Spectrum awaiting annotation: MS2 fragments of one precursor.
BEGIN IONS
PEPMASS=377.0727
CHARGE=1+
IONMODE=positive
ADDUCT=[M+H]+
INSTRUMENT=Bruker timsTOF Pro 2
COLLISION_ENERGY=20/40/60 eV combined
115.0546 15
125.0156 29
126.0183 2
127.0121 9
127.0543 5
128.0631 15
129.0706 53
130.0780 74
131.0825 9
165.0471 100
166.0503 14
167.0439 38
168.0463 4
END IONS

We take [M+H]+, so the intact neutral weighs 377.0727 - 1.0073 = 376.0654 Da.
Accurate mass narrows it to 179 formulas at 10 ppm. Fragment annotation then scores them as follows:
C10H17N8O2PS2 +0.2 ppm, 100%
C21H10F2N2O3 -1.4 ppm, 100%
C18H17ClN2O3S +1.5 ppm, 100%
C10H13ClN8O6 +2.0 ppm, 100%
In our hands C18H17ClN2O3S and C21H10F2N2O3 covered the product ions equally; we went with C18H17ClN2O3S (+1.5 ppm, RDBE 11).
Product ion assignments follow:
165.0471 C10H10Cl+, loss of C8H8N2O3S
130.0780 C10H10+, loss of C8H8ClN2O3S
129.0706 C10H9+, loss of C8H9ClN2O3S
128.0631 C10H8+, loss of C8H10ClN2O3S
125.0156 C7H6Cl+, loss of C11H12N2O3S; chlorobenzyl
These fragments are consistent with 1-(1,2-benzoxazol-3-yl)-N-[(4-chlorophenyl)(cyclopropyl)methyl]methanesulfonamide, C18H17ClN2O3S (n1oc2ccccc2c1CS(=O)(=O)NC(c1ccc(Cl)cc1)C1CC1).
Note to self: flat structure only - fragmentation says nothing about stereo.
